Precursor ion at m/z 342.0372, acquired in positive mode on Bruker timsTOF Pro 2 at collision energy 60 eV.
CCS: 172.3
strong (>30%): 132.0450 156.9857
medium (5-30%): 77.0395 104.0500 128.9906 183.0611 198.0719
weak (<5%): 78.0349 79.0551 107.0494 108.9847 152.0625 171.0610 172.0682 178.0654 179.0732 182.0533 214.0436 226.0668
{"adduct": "[M+H]+", "neutral_mass": "341.0289", "formula": "C15H13ClFNO3S", "smiles": "CS(=O)(=O)Cc1cccc(NC(=O)c2ccc(Cl)cc2F)c1"}
